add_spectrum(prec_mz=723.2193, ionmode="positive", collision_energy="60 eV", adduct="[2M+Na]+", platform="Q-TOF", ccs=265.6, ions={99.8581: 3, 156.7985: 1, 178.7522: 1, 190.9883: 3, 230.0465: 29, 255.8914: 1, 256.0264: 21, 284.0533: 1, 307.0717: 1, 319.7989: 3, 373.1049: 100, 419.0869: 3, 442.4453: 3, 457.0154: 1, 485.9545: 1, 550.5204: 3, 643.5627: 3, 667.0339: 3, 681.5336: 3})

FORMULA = C16H19ClN4O3
